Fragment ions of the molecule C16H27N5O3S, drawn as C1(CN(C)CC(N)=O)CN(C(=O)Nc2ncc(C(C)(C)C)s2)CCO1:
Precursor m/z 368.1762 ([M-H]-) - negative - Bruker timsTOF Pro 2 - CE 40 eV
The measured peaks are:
# Product m/z;INTENSITY;assignment
87.0558;100;C3H7N2O-
97.9938;18;
111.0558;13;C5H7N2O-
125.0725;3;C6H9N2O-
129.0669;15;C5H9N2O2-
155.0642;29;C7H11N2S-
168.1143;5;C8H14N3O-
186.1246;9;C8H16N3O2-
254.1268;2;
368.1769;9;C16H26N5O3S-
CCS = 192.6
